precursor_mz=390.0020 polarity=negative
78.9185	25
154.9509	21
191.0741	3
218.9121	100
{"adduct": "[M+HCOO]-", "formula": "C13H16BrNO3S", "precursor_ion": "C14H17BrNO5S-", "fragments": "218.9121 C6H4BrO2S-, 154.9509 C6H4Br-, 78.9185 Br-", "diagnostic_ions": "78.9185 = bromide", "rdbe": "6", "groups": "amide, sulfone, benzene ring, aryl bromide", "smiles": "C=C(C)CNC(=O)CCS(=O)(=O)c1cccc(Br)c1", "instrument": "Bruker timsTOF Pro 2", "collision_energy": "40 eV", "ccs": "177.8"}
